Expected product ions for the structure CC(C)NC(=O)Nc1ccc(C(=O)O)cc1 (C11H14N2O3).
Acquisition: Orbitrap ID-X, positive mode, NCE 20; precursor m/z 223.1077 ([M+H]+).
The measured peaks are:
strong (>30%): 94.0649 138.0547 223.1074
medium (5-30%): 60.0806 181.0606
weak (<5%): 120.0442
